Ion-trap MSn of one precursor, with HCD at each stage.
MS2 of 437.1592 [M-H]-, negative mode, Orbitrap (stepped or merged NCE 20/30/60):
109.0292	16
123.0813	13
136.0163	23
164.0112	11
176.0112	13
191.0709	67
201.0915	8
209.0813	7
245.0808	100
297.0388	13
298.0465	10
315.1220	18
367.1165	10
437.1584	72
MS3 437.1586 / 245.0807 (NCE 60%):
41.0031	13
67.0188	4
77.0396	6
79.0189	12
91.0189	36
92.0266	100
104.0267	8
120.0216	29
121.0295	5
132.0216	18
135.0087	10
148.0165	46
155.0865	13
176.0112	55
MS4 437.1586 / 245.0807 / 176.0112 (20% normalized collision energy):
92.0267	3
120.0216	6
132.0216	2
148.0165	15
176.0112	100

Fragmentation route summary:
C25H25O7-, minus C11H12O3 gives C14H13O4-
Which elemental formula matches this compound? C25H26O7
Assigned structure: C=C(C)C(O)Cc1c(O)cc(O)c2c(=O)c(CC=C(C)C)c(-c3ccc(O)cc3O)oc12
